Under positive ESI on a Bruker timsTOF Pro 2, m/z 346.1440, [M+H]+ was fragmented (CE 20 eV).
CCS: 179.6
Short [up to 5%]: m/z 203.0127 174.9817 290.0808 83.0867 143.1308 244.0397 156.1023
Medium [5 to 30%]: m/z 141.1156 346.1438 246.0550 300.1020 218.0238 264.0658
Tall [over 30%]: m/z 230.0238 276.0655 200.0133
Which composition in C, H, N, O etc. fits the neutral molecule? C14H23N3O5S
Translate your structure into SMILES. CCOC(=O)c1cn[nH]c1S(=O)(=O)N1CCOC(C(C)(C)C)C1
Q: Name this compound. ethyl 5-[(2-tert-butylmorpholin-4-yl)sulfonyl]-1H-pyrazole-4-carboxylate
